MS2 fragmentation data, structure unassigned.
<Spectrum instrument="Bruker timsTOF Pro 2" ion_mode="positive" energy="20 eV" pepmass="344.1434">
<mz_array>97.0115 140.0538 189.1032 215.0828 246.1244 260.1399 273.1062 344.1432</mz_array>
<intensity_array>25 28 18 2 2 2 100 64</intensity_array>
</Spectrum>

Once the [M+H]+ adduct is accounted for, M = 344.1434 - 1.0073 = 343.1361 Da.
Elemental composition C18H21N3O2S (+2.0 ppm, RDBE 10), picked from 60 formulas within 10 ppm.
Candidate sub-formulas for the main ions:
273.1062 C15H17N2OS+, loss of C3H5NO
189.1032 C11H13N2O+, loss of C7H9NOS
140.0538 C7H10NS+, loss of C11H12N2O2
97.0115 C5H5S+, loss of C13H17N3O2
Substructure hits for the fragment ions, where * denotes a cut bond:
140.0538 *CN(C)Cc1ccsc1
97.0115 *Cc1ccsc1
The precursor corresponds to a C18H21N3O2S species with structure CN(CC(=O)Nc1cccc(N2CCCC2=O)c1)Cc1ccsc1.
